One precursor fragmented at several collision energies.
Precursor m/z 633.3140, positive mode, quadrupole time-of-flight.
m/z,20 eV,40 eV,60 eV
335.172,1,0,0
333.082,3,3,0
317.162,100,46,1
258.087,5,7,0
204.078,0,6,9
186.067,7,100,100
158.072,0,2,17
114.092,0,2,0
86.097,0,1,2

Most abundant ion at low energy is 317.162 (C16H21N4O3+); at high energy it is 186.067 (C10H8N3O+).
Adduct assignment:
[2M+H]+
Peak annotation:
317.162 C16H21N4O3+; 186.067 C10H8N3O+; 158.072 C9H8N3+
MolecularFormula:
C16H20N4O3
Best-matching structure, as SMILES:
Cc1nc(-c2cccc(C(=O)OC(C)C(=O)NC(C)C)c2)n[nH]1
